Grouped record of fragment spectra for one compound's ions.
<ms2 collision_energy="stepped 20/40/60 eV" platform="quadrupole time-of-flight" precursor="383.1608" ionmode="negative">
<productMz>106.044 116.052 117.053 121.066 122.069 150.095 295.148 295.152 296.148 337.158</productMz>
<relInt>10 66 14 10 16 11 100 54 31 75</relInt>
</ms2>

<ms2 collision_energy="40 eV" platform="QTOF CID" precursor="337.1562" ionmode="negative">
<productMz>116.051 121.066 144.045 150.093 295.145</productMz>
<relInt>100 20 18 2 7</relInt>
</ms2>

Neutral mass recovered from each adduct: 338.1626 from 383.1608 as [M+HCOO]-, 338.1635 from 337.1562 as [M-H]-.
State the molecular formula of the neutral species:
C20H22N2O3
Which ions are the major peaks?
from the [M+HCOO]- precursor, 337.158 C20H21N2O3-, 295.148 C18H19N2O2-, 150.095 C9H12NO-, 121.066 C8H9O-, 116.052 C8H6N-
Please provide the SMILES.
c1(CNC(=O)C2Cc3ccccc3N2C(C)=O)cc(C)cc(OC)c1
